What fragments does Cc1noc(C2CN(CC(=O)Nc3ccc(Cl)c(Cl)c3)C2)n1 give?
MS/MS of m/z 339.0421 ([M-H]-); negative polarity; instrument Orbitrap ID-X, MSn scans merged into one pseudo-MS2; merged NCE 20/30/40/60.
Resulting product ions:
m/z: 41.998 intensity: 3 ion: CNO-; m/z: 109.041 intensity: 3 ion: C5H5N2O-; m/z: 123.996 intensity: 3 ion: C6H3ClN-; m/z: 149.975 intensity: 3 ion: C7HClNO-; m/z: 159.972 intensity: 41 ion: C6H4Cl2N-; m/z: 185.952 intensity: 17 ion: C7H2Cl2NO-; m/z: 214.979 intensity: 6 ion: C8H5Cl2N2O-; m/z: 228.994 intensity: 100 ion: C9H7Cl2N2O-; m/z: 339.044 intensity: 10 ion: C14H13Cl2N4O2-
